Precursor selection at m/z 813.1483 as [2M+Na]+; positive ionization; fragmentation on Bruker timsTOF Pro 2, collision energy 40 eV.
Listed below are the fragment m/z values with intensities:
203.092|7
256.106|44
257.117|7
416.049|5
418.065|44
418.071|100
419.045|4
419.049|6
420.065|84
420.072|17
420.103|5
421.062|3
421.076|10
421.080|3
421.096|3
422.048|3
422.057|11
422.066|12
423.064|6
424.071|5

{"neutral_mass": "395.0803", "formula": "C18H19Cl2N3O3", "smiles": "CC(Oc1cccc(Cl)c1Cl)C(=O)Nc1ccc(N2CCOCC2)cn1"}
